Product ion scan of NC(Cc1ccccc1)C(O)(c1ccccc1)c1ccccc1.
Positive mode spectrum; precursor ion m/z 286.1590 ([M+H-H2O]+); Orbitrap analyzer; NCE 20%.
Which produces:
abundant, 30-100% | 195.1043, 286.1594
less abundant, 5-30% | 91.0541, 167.0856
low abundance, 0-5% | 106.0650, 269.1331
